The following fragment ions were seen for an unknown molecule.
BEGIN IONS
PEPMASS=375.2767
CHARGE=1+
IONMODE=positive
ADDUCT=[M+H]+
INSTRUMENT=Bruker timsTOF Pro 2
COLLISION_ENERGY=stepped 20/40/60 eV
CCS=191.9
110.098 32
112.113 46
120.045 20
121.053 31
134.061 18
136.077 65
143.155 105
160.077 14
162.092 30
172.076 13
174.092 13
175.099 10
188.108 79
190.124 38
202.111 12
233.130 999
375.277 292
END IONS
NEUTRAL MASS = 374.2682
FORMULA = C21H34N4O2
GROUPS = methoxy, tertiary amine, aniline nitrogen, urea, benzene ring, piperidine, pyrrolidine
SMILES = COc1ccccc1N1CCC(CNC(=O)N(C)CC2CCCN(C)C2)C1
NAME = 3-{[1-(2-methoxyphenyl)pyrrolidin-3-yl]methyl}-1-methyl-1-[(1-methylpiperidin-3-yl)methyl]urea
